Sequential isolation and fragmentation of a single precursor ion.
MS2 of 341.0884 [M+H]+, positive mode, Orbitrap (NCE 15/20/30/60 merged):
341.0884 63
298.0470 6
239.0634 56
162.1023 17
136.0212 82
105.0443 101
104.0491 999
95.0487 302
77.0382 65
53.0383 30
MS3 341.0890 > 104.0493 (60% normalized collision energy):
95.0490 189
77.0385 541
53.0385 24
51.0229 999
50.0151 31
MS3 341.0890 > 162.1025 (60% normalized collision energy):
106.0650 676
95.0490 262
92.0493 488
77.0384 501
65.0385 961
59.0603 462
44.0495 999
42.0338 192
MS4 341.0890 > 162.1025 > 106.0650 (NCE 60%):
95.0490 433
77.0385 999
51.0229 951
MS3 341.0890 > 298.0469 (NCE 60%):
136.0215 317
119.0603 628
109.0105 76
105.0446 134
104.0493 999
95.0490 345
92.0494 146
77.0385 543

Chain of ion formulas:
C17H17N4S2+ -(C10H11N3S2)-> C7H6N+
C17H17N4S2+ -(C2H5N)-> C15H12N3S2+
- From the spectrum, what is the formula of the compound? C17H16N4S2
- Top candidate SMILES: CN(C)N=C1SC(=Nc2ccccc2)C(=Nc2ccccc2)S1
